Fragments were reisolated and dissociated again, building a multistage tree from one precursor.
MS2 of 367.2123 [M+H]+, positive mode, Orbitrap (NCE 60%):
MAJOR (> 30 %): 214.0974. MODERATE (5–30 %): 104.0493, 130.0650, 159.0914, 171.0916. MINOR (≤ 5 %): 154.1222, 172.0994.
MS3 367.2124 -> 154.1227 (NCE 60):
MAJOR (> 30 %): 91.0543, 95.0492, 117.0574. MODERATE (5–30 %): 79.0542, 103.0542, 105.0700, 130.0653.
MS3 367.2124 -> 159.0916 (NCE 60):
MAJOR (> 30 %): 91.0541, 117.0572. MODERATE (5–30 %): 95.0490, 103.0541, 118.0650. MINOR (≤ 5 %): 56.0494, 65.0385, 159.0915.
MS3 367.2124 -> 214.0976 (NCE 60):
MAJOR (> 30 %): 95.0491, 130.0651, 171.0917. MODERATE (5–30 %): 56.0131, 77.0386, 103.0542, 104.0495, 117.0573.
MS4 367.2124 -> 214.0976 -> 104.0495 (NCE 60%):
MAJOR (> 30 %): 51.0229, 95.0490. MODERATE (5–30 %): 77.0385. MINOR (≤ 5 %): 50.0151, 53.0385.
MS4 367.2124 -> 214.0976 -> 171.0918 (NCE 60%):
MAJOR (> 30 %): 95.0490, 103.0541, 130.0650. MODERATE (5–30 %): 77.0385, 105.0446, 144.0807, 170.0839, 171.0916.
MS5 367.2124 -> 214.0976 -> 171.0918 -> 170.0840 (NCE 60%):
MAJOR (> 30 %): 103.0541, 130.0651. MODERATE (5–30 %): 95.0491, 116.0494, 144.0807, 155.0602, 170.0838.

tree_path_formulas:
C21H27N4O2+ -(C12H11N3O)-> C9H16NO+
C21H27N4O2+ -(C11H16N2O2)-> C10H11N2+
C21H27N4O2+ -(C9H15NO)-> C12H12N3O+ -(CHNO)-> C11H11N2+ -(H)-> C11H10N2+
1. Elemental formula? C21H26N4O2
2. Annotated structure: COC1C2CC3CN(C(=O)NCc4cnc(C)n4-c4ccccc4)C1C3C2
